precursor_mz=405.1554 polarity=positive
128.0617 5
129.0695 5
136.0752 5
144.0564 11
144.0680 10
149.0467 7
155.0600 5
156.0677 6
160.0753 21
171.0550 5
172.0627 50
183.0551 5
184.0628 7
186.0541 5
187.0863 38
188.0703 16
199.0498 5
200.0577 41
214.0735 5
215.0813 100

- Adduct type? [M+H]+
- So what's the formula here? C22H20N4O4
- Exercise: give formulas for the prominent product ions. 215.0813 C12H11N2O2+, 200.0577 C11H8N2O2+, 188.0703 C11H10NO2+, 187.0863 C11H11N2O+, 184.0628 C11H8N2O+, 172.0627 C10H8N2O+, 156.0677 C10H8N2+, 144.0680 C9H8N2+
- Known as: 2-{[3-(4-ETHOXYPHENYL)-1,2,4-OXADIAZOL-5-YL]METHYL}-6-(3-METHOXYPHENYL)-2,3-DIHYDROPYRIDAZIN-3-ONE
- Enter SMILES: CCOc1ccc(-c2noc(Cn3nc(-c4cccc(OC)c4)ccc3=O)n2)cc1
- Which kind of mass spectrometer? Orbitrap ID-X
- Which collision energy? 60% (normalized)
